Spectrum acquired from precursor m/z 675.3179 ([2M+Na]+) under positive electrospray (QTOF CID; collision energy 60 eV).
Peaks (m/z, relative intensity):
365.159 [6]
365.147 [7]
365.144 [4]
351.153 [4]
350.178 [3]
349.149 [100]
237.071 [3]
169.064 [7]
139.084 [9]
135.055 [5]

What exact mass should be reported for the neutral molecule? 326.1630. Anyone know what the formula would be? C19H22N2O3. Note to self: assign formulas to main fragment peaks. 169.064 C12H9O+, 135.055 C7H7N2O+. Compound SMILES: C(O)c1cc(C2CN(C(=O)CC3CCc4ccccc4C3)C2)no1.
